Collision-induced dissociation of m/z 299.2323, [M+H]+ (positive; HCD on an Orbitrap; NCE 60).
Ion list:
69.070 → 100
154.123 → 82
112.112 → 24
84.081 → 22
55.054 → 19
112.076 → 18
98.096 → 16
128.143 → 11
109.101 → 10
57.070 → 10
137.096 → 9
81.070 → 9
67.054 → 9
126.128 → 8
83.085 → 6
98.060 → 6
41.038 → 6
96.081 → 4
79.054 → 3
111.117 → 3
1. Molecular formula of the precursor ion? C16H31N2O3+
2. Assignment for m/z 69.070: C5H9+
3. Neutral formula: C16H30N2O3
4. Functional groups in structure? alcohol, urea
5. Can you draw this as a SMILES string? C1(O)(CCNC(=O)N2CCCC(C)(C)CC2)CCOCC1
